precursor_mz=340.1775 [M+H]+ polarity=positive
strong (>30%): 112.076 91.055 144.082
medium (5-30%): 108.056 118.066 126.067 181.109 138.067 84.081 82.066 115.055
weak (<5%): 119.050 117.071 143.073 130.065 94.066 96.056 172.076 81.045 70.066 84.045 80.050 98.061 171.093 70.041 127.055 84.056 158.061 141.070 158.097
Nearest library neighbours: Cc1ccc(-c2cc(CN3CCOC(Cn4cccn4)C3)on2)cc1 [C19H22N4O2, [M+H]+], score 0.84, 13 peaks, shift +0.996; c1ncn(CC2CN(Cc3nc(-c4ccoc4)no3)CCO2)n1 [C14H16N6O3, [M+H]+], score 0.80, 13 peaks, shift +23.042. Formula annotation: C18H21N5O2. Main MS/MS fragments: 181.109 C8H13N4O+, 144.082 C10H10N+, 138.067 C6H8N3O+, 126.067 C5H8N3O+, 118.066 C8H8N+, 112.076 C6H10NO+, 108.056 C5H6N3+, 91.055 C7H7+. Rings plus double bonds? 11. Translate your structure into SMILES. Cc1ccc(-c2cc(CN3CCOC(Cn4cncn4)C3)on2)cc1. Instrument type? Bruker timsTOF Pro 2. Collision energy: 60 eV. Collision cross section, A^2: 181.5.
